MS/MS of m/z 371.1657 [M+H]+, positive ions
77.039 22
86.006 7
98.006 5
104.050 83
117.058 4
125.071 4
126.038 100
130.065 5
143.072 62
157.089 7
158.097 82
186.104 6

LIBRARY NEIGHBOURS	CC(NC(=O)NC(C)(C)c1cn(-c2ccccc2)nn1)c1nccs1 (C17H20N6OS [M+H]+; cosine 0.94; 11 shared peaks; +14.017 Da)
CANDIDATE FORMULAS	C14H25ClF2N4O3 (+0.3 ppm), C18H22N6OS (+2.3 ppm), C23H19FN4 (-2.6 ppm), C11H27N6O4PS (+8.7 ppm); 82 CHNOPSFCl formulas within 10 ppm
FORMULA	C18H22N6OS
SMILES	CCC(NC(=O)NC(C)(C)c1cn(-c2ccccc2)nn1)c1nccs1
INSTRUMENT	Bruker timsTOF Pro 2
COLLISION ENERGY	40 eV
CCS	190.6
